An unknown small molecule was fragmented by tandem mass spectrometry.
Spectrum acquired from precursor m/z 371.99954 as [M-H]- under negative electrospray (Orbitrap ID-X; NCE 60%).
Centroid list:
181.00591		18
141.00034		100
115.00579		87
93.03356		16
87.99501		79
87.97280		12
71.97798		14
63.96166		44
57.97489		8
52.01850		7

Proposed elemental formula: C12H12ClN5O3S2. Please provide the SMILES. Cn1ncc(Cl)c1C(=O)NC(=S)NNS(=O)(=O)c1ccccc1.
